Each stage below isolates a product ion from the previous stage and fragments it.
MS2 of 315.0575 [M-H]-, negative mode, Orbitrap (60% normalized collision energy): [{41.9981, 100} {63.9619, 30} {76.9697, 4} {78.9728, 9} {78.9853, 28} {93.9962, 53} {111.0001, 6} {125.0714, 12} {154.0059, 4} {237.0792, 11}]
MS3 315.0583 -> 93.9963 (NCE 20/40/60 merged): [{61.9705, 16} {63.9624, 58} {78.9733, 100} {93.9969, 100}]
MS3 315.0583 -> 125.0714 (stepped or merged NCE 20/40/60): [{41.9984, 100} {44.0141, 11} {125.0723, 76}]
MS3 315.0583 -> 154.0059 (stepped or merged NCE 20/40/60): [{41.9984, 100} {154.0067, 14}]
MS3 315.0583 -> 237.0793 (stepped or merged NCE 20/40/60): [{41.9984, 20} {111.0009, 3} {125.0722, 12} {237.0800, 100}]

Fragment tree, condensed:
C13H16ClN2O3S- -(C12H12ClNO)-> CH4NO2S-
C13H16ClN2O3S- -(C7H7ClO2S)-> C6H9N2O-
C13H16ClN2O3S- -(C6H11NO2S)-> C7H5ClNO-
C13H16ClN2O3S- -(CH2O2S)-> C12H14ClN2O-
Give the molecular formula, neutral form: C13H17ClN2O3S. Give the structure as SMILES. CS(=O)(=O)N1CCCC(NC(=O)c2cccc(Cl)c2)C1. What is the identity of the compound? 3-chloro-N-(1-methylsulfonylpiperidin-3-yl)benzamide.
